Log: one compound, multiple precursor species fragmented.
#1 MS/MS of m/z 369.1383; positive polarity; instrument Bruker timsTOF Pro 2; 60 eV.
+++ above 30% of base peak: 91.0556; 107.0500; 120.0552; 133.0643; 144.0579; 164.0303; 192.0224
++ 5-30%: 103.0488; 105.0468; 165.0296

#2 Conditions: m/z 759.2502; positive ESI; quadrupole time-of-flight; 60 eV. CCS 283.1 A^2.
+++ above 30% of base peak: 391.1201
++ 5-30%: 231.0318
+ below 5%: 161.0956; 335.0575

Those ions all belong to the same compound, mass 368.1310 from 369.1383 as [M+H]+, 368.1305 from 759.2502 as [2M+Na]+.
Q: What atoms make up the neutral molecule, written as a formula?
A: C19H20N4O2S
Q: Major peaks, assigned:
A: from the [M+H]+ precursor, 192.0224 C8H6N3OS+, 133.0643 C9H9O+, 107.0500 C7H7O+, 91.0556 C7H7+
Q: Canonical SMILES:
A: Cn1cc(-c2nc(C(=O)NC3CC(C)(C)Oc4ccccc43)cs2)cn1
Q: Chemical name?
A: N-(2,2-dimethyl-3,4-dihydro-2H-1-benzopyran-4-yl)-2-(1-methyl-1H-pyrazol-4-yl)-1,3-thiazole-4-carboxamide
